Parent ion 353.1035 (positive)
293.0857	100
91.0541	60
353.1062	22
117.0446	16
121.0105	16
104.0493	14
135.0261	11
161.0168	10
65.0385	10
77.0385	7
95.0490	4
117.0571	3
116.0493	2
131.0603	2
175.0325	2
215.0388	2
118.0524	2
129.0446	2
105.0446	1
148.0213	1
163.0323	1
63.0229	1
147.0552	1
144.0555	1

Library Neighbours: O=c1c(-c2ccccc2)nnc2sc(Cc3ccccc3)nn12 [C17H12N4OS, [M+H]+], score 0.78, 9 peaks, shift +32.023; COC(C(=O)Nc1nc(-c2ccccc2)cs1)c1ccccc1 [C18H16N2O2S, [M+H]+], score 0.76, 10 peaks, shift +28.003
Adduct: [M+Na]+
Neutral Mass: 330.1150
Candidate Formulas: C11H18F4N4OS (+1.6 ppm), C16H18N4O2S (-2.3 ppm), C11H21F2N2O5P (-4.0 ppm), C15H23Cl2F3 (+4.2 ppm); 31 CHNOPSFCl formulas within 5 ppm
Formula: C16H18N4O2S
Fragments: 161.0168 C8H5N2S+; 95.0490 C6H7O+
Rdbe: 10
Smiles: Cc1noc(C)c1CC(=O)NCC(c1cccs1)n1cccn1
Instrument: Orbitrap ID-X, MSn scans merged into one pseudo-MS2
Collision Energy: stepped or merged NCE 20/30/40/60
